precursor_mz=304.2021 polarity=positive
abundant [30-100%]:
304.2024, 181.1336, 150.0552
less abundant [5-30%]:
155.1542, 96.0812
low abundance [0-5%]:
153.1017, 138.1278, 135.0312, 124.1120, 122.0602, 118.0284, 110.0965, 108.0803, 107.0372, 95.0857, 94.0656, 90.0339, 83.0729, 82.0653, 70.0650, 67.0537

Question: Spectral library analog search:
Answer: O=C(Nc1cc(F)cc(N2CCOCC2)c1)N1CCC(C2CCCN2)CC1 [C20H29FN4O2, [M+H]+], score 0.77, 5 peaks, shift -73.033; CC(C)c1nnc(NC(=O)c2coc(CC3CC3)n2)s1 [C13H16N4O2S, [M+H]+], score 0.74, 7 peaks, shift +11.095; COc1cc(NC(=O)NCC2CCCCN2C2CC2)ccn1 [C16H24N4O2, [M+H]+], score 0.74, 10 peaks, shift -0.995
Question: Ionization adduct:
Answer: [M+H]+
Question: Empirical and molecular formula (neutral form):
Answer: C17H25N3O2
Question: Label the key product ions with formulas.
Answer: 181.1336 C10H17N2O+; 155.1542 C9H19N2+; 150.0552 C8H8NO2+
Question: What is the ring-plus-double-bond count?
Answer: 7
Question: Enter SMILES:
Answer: COc1cc(CC(=O)N2CCC3(CCN(C)CC3)C2)ccn1
Question: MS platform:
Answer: Bruker timsTOF Pro 2
Question: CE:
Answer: 20/40/60 eV combined
Question: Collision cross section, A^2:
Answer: 182.3
